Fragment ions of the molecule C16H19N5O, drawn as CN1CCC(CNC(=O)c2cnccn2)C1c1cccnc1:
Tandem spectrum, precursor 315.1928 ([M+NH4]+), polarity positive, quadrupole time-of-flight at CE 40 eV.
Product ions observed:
m/z (Th)  I(rel) [%]  annotation
77.039  10  C6H5+
94.066  8  C6H8N+
95.062  20
108.081  10
109.077  25  C6H9N2+
121.077  13  C7H9N2+
123.093  9  C7H11N2+
133.076  7  C8H9N2+
135.056  100  C7H7N2O+
135.093  44  C8H11N2+
138.103  8  C7H12N3+
147.092  14  C9H11N2+
152.119  20  C8H14N3+
181.145  25  C9H17N4+
272.151  9  C14H18N5O+
286.167  13  C15H20N5O+
Collision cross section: 180.5
